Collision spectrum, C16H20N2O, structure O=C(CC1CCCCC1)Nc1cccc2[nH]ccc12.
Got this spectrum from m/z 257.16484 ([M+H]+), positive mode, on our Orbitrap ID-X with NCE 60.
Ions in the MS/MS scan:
# abundant (over 30%)
133.07576 [C8H9N2+] 55.05405 [C4H7+]
# less abundant (5 to 30%)
134.05981 106.06487 [C7H8N+] 132.06796 [C8H8N2+] 97.10094 [C7H13+]
# low abundance (up to 5%)
117.05702 [C8H7N+] 116.04923 [C8H6N+] 69.06960 [C5H9+]
